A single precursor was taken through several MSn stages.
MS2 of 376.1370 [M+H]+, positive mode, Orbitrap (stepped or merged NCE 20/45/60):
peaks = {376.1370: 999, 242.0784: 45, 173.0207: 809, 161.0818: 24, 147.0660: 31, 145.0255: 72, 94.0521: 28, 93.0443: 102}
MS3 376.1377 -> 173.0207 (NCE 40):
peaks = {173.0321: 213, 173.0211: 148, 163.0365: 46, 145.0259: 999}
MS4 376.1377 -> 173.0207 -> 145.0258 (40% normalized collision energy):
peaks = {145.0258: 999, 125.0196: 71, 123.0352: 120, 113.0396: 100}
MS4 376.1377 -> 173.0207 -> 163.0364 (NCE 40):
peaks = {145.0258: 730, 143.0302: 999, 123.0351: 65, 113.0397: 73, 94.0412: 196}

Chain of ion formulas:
C18H17F3N5O+ -(C10H13N5)-> C8H4F3O+ -(CO)-> C7H4F3+
{"formula": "C18H16F3N5O", "smiles": "O=C(c1ccc(C(F)(F)F)cc1)N1CCN(c2nnc3ccccn23)CC1", "name": "1-{[1,2,4]TRIAZOLO[4,3-A]PYRIDIN-3-YL}-4-[4-(TRIFLUOROMETHYL)BENZOYL]PIPERAZINE"}
